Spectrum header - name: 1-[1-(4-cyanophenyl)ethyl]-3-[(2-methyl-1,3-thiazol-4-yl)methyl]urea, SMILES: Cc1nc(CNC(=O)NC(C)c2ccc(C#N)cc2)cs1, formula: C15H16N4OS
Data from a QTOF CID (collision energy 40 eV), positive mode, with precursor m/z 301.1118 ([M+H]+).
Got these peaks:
**+++ [> 30 %]** 112.022
**++ [5–30 %]** 70.995 / 129.048 / 130.065
**+ [≤ 5 %]** 103.054
CCS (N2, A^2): 172.9
